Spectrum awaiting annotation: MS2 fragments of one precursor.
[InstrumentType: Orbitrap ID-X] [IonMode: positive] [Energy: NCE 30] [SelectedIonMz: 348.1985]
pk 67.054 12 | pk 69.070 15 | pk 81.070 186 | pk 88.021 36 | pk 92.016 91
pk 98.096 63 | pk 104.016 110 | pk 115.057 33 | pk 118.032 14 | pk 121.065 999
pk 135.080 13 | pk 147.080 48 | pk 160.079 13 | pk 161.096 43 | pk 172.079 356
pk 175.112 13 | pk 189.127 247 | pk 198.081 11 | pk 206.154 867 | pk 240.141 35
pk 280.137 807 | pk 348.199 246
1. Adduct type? [M+H]+
2. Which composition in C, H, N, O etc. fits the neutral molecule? C20H29NO2S
3. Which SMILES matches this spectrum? COc1ccc(C2CCCCN(C(=O)CSC3CCCC3)C2)cc1
